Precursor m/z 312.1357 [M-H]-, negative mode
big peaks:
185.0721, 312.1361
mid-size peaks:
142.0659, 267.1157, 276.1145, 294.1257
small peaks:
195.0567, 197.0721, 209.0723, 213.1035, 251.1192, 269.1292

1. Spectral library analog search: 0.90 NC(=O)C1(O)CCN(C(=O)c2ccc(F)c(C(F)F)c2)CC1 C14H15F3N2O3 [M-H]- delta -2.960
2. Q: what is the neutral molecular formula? C17H19N3O3
3. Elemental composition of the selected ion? C17H18N3O3-
4. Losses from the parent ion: H2O (water) to 294.1257; H4O2 (two waters) to 276.1145; CH3NO (formamide (or NH3 + CO)) to 267.1157
5. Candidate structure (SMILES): Cc1c(C(=O)N2CCC(O)(C(N)=O)CC2)cnc2ccccc12
6. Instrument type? Bruker timsTOF Pro 2
7. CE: 20/40/60 eV combined
8. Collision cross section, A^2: 178.0
